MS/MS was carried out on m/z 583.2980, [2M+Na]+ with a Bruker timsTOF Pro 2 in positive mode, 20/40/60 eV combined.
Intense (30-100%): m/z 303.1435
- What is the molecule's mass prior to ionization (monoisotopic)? 280.1535
- Anyone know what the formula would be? C13H20N4O3
- Determine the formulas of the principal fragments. 303.1435 C13H20N4NaO3+
- rdbe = 6
